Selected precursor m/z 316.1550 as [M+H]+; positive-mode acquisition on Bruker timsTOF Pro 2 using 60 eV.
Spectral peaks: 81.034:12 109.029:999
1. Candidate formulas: C11H21N7O2S (-0.1 ppm), C18H21NO4 (+2.1 ppm), C16H23F2NOS (+2.8 ppm), C16H26FNS2 (-4.3 ppm); 35 CHNOPSFCl formulas within 10 ppm
2. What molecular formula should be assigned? C18H21NO4
3. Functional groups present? amide, methoxy, benzene ring, piperidine, furan
4. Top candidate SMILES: COc1ccc(OC2CCN(C(=O)c3ccoc3C)CC2)cc1
